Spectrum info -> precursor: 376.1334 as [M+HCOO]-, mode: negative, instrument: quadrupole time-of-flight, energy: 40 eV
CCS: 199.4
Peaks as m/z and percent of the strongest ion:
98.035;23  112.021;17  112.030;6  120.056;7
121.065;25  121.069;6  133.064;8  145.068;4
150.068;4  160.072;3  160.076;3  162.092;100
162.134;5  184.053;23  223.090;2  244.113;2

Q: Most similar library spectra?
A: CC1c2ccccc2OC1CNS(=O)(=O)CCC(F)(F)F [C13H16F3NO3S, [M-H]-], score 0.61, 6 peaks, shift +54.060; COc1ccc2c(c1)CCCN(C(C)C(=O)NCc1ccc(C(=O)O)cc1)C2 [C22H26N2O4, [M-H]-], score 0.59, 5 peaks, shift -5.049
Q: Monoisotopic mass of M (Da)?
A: 331.1354
Q: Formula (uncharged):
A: C17H21N3O2S
Q: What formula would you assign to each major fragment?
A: 162.092 C10H12NO-, 121.065 C8H9O-, 112.021 C5H6NS-
Q: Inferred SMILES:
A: CCc1cnc(CNC(=O)NC2COc3c(C)cccc3C2)s1
Q: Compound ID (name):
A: 3-[(5-ethyl-1,3-thiazol-2-yl)methyl]-1-(8-methyl-3,4-dihydro-2H-1-benzopyran-3-yl)urea
